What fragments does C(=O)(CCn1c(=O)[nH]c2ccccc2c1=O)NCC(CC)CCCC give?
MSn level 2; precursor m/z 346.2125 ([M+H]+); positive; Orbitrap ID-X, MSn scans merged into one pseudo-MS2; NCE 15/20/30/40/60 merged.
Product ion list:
55.0178/26
57.0697/5
90.0337/29
130.1589/15
146.0235/46
163.0501/100
217.0608/83
346.2121/54
